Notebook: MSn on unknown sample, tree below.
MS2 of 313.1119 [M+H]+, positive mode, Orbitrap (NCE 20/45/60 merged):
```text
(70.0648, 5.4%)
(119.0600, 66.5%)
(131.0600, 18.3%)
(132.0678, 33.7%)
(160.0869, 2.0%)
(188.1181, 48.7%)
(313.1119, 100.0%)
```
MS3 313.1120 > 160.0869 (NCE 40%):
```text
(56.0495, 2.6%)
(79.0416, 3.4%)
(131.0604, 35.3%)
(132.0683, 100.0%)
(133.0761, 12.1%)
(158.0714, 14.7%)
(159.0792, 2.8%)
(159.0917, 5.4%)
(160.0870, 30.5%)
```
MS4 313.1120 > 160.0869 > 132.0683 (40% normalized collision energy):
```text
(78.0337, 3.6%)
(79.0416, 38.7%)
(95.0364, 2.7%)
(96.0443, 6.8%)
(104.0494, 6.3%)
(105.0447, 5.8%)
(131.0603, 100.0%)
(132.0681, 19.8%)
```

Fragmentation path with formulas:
C16H17N4OS+ -(C7H7NOS)-> C9H10N3+ -(CH2N)-> C8H8N2+
FORMULA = C16H16N4OS
SMILES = O=C(Nc1cccs1)N(Cc1cnc2ccccn12)C1CC1
